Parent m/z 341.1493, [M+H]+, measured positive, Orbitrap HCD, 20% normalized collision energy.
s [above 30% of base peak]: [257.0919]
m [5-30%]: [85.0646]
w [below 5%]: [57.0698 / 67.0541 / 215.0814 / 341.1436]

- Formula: C19H20N2O4
- Present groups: amide, ketone, benzene ring, pyridine
- Canonical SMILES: CC(=O)c1ccc(NC(=O)c2ccnc(OC3CCOCC3)c2)cc1
